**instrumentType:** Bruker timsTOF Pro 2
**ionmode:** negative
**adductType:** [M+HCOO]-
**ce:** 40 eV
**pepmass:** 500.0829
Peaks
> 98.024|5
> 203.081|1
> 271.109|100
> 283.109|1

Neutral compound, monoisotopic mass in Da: 455.0845
Best-fit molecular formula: C22H22BrN3O3
Major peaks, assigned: 271.109 C15H15N2O3-, 98.024 C4H4NO2-
What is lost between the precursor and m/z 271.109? C8H8BrNO2
Best-matching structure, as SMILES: O=C(NCc1cccc(NC(=O)C2CC2)c1)C1CC(=O)N(c2ccc(Br)cc2)C1
